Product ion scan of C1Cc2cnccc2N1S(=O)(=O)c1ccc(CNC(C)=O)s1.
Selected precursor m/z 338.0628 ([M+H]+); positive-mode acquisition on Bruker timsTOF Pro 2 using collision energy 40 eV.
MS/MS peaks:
93.057 (65, C6H7N+), 119.061 (100, C7H7N2+), 120.068 (47, C7H8N2+), 157.076 (22), 215.064 (12), 338.063 (7, C14H16N3O3S2+)
